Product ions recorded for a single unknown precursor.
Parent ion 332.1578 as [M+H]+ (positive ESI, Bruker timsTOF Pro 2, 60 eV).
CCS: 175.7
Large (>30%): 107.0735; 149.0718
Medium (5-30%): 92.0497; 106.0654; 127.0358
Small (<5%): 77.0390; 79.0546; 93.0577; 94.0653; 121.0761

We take [M+H]+, so the intact neutral weighs 332.1578 - 1.0073 = 331.1505 Da.
Candidate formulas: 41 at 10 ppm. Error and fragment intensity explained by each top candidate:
C13H17N9O2 0.0 ppm, 100%
C18H19F2N3O +2.7 ppm, 100%
C12H21N5O6 +4.0 ppm, 100%
C17H21N3O4 -8.1 ppm, 100%
Tied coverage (C18H19F2N3O / C13H17N9O2). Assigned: C18H19F2N3O | +2.7 ppm | RDBE 10
Diagnostic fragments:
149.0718 C8H9N2O+, loss of C10H11F2N
127.0358 C7H5F2+, loss of C11H15N3O
107.0735 C7H9N+, loss of C11H11F2N2O
106.0654 C7H8N+, loss of C11H12F2N2O
94.0653 C6H8N+, loss of C12H12F2N2O
92.0497 C6H6N+, loss of C12H14F2N2O
Which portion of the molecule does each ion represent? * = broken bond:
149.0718 *C(=O)NCc1ccc(C)nc1
127.0358 *Cc1ccc(F)cc1F
107.0735 *Cc1ccc(C)nc1
106.0654 *Cc1ccc(C)nc1
We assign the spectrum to 1-cyclopropyl-1-[(2,4-difluorophenyl)methyl]-3-[(6-methylpyridin-3-yl)methyl]urea, formula C18H19F2N3O, SMILES Cc1ccc(CNC(=O)N(Cc2ccc(F)cc2F)C2CC2)cn1.
